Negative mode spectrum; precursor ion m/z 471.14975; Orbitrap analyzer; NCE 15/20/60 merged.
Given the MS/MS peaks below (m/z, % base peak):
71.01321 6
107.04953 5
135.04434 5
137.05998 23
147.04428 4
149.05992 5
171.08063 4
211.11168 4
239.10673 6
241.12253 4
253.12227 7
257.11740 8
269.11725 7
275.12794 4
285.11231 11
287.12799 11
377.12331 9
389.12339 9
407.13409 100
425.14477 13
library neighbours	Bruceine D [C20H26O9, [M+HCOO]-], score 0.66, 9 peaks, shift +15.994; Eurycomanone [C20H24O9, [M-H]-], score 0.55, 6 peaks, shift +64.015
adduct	[M+HCOO]-
candidate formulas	C16H26Cl2F2N6O (+0.5 ppm), C20H26O10 (-2.5 ppm), C22H20F6N2 (-3.6 ppm), C22H28F2O2S2 (+3.9 ppm); 104 CHNOPSFCl formulas within 5 ppm
formula	C20H26O10
fragments	425.14477 C20H25O10-; 407.13409 C20H23O9-; 389.12339 C20H21O8-; 377.12331 C19H21O8-; 287.12799 C17H19O4-; 285.11231 C17H17O4-; 257.11740 C16H17O3-; 137.05998 C8H9O2-
neutral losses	CH2O2 (formic acid from the adduct) to 425.14477
class	Lipids and lipid-like molecules / Prenol lipids
np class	Terpenoids > Triterpenoids
groups	lactone, ketone, alcohol
smiles	C123COC4(CO)C(O)C(O)C1C1(C)C(O)C(=O)C=C(C)C1CC2OC(=O)C(O)C43O
name	yadanziolide A
main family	Simaroubaceae
